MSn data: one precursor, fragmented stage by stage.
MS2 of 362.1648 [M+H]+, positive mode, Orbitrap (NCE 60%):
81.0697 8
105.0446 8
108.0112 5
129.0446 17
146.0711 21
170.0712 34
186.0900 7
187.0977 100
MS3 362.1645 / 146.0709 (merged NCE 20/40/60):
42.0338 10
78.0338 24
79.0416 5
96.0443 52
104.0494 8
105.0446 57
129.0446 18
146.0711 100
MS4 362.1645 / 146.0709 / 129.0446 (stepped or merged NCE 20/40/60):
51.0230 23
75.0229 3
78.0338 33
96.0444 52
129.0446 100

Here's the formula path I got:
C17H24N5O2S+, minus C9H16N2O2S gives C8H8N3+, minus H3N gives C8H5N2+
1. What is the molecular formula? C17H23N5O2S
2. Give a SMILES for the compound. Cc1nc(NC2CCCC2CNS(C)(=O)=O)cc(-c2ccccn2)n1
